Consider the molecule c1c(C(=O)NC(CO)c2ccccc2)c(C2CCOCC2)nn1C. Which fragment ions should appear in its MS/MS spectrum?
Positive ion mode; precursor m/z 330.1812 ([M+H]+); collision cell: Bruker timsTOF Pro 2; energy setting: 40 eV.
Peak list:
- 95.0605|100 = C5H7N2+
- 103.0545|182 = C8H7+
- 106.0655|247 = C7H8N+
- 121.0769|141 = C7H9N2+
- 123.0557|150 = C6H7N2O+
- 132.0688|129 = C8H8N2+
- 133.0766|84 = C8H9N2+
- 135.0924|90 = C8H11N2+
- 137.1078|260 = C8H13N2+
- 147.0924|1000 = C9H11N2+
- 149.0715|403 = C8H9N2O+
- 151.0871|69 = C8H11N2O+
- 163.0871|96 = C9H11N2O+
- 165.1030|424 = C9H13N2O+
- 175.0873|230 = C10H11N2O+
- 193.0975|126 = C10H13N2O2+
